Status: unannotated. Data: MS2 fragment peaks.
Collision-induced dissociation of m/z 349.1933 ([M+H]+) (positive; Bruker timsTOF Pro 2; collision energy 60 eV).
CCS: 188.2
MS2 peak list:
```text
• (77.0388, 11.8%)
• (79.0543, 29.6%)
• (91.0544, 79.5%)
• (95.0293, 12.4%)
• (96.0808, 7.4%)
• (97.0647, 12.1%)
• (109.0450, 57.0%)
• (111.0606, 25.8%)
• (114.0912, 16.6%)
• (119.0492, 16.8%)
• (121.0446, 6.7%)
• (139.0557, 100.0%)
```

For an [M+H]+ ion, the uncharged species has mass 349.1933 - 1.0073 = 348.1860 Da.
Considering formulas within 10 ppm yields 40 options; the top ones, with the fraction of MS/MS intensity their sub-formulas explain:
C19H25FN2O3 +3.2 ppm, 100%
C17H22F2N6 -4.0 ppm, 100%
C14H23F3N6O -7.2 ppm, 100%
C12H22F2N8O2 +7.6 ppm, 100%
Fragment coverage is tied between C19H25FN2O3 and C17H22F2N6; the assignment is C19H25FN2O3 (+3.2 ppm, RDBE 8).
Given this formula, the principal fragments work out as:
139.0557 C8H8FO+, loss of C11H18N2O2
119.0492 C8H7O+, loss of C11H19FN2O2
114.0912 C6H12NO+, loss of C13H14FNO2
111.0606 C7H8F+, loss of C12H18N2O3
109.0450 C7H6F+, loss of C12H20N2O3; fluorobenzyl
91.0544 C7H7+, loss of C12H19FN2O3; benzyl/tropylium
79.0543 C6H7+, loss of C13H19FN2O3
Everything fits CC(NC(=O)NC1CC2CCC1O2)c1ccc(OCC2CC2)c(F)c1, a C19H25FN2O3 molecule.
